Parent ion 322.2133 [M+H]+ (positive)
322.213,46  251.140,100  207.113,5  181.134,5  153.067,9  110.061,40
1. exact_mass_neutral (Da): 321.2052
2. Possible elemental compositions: C14H28FN3O4 (-1.1 ppm), C17H27N3O3 (+2.4 ppm), C12H28ClN7O (+5.1 ppm); 14 CHNOPSFCl formulas within 10 ppm
3. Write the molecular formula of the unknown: C17H27N3O3
4. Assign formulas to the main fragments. 251.140 C13H19N2O3+; 207.113 C11H15N2O2+; 181.134 C10H17N2O+; 153.067 C7H9N2O2+; 110.061 C6H8NO+
5. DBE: 6
6. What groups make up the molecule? alcohol; tertiary amine; urea; pyrrolidine; furan
7. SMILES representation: O=C(NCC(c1ccco1)N1CCCC1)NC1CCC(O)CC1
8. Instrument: Bruker timsTOF Pro 2
9. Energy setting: 20 eV
10. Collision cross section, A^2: 182.7
